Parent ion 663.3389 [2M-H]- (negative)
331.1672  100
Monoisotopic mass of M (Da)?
332.1736
Formula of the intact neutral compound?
C18H24N2O4
Which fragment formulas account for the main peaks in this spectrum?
331.1672 C18H23N2O4-
Sum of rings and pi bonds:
8
Which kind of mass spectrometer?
Bruker timsTOF Pro 2
Collision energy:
20 eV
Collision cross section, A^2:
265.2
